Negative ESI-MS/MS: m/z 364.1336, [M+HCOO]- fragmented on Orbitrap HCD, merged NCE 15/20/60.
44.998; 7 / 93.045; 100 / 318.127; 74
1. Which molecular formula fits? C16H21N3O2S
2. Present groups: sulfonamide; benzene ring; imidazole
3. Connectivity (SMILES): [nH]1cnc2c1CN(S(=O)(=O)c1ccc(C(C)(C)C)cc1)CC2
